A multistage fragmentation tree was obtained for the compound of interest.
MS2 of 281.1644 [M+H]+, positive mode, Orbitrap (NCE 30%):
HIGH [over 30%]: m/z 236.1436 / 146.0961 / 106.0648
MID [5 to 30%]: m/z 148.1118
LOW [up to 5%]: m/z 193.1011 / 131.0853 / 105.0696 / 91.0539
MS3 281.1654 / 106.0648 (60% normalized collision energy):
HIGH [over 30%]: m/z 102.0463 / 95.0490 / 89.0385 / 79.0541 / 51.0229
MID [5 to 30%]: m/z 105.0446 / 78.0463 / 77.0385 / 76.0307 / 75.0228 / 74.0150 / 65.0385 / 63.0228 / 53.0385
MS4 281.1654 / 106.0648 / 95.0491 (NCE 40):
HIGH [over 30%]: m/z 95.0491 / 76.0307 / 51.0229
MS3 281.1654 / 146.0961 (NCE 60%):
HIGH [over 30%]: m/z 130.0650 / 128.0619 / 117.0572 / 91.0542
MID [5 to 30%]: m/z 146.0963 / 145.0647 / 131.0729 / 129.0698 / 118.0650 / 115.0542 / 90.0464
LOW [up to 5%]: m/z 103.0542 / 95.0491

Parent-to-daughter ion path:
C18H21N2O+, minus C11H13NO gives C7H8N+
C18H21N2O+, minus C8H9NO gives C10H12N+
1. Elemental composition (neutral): C18H20N2O
2. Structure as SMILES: c12ccccc1CCCN(C(=O)C(N)c1ccccc1)C2
